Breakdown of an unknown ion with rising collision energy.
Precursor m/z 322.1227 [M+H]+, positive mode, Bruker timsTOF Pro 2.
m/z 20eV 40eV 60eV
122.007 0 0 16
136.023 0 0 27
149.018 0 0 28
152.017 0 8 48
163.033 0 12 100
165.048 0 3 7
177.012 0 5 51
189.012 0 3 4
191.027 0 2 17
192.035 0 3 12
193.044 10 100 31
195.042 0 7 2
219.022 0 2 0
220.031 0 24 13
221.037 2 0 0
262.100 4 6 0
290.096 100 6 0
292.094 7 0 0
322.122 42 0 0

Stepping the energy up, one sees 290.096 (C14H16N3O2S+) lose its lead to 163.033 (C8H7N2S+).
What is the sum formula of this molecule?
C15H19N3O3S
Predicted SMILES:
COCc1nc(OC)c2c(C)c(C(=O)N3CCCC3)sc2n1
